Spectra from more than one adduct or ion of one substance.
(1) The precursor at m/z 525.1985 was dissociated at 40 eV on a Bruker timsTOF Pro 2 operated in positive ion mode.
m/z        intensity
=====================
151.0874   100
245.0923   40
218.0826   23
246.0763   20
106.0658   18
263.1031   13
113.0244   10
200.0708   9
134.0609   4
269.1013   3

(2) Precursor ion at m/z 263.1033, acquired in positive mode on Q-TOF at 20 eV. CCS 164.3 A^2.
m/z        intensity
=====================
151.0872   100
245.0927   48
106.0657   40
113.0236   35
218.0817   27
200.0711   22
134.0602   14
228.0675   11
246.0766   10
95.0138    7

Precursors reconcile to 262.0956 from 525.1985 as [2M+H]+; 262.0960 from 263.1033 as [M+H]+.
Q: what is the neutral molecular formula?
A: C13H14N2O4
Q: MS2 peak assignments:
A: from the [2M+H]+ precursor, 246.0763 C13H12NO4+; 245.0923 C13H13N2O3+; 218.0826 C12H12NO3+; 151.0874 C8H11N2O+; 106.0658 C7H8N+
Q: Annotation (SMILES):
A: NC(=O)Cc1ccc(NC(=O)C2(C(=O)O)CC2)cc1
